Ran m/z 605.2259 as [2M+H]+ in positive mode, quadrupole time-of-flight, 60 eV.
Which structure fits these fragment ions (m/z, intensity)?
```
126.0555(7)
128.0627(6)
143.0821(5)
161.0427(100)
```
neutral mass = 302.1089
precursor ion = C32H37N4O4S2+
fragments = 161.0427 C10H9S+, 143.0821 C6H11N2O2+, 126.0555 C6H8NO2+
formula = C16H18N2O2S
rdbe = 9
groups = amide, lactam, benzene ring, thiophene
smiles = CC(NC(=O)C1CCNC(=O)C1)c1cc2ccccc2s1
